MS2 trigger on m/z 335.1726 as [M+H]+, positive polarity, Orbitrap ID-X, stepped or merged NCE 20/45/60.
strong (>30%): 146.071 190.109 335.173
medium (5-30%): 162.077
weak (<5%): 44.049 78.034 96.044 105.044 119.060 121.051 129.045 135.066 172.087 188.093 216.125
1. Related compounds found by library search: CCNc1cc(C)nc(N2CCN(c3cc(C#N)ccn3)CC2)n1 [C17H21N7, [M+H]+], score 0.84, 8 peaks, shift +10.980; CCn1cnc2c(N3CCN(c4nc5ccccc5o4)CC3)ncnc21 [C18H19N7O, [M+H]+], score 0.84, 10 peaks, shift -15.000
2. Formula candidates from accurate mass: C17H18N8 (-0.4 ppm), C15H27ClN2O4 (-1.8 ppm), C14H27FN4S2 (-2.4 ppm); 15 CHNOPSFCl formulas within 5 ppm
3. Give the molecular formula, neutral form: C17H18N8
4. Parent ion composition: C17H19N8+
5. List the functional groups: nitrile; pyridine; piperazine; imidazole; pyrimidine
6. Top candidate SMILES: CCn1cnc2c(N3CCN(c4ncccc4C#N)CC3)ncnc21
